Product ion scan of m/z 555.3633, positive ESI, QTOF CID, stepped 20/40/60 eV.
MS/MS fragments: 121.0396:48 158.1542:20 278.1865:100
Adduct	[2M+H]+
Neutral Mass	277.1790
Formula	C15H23N3O2
Rdbe	6
Smiles	c1ccc(NC(=O)N(CCOC)C2CCCC2C)cn1
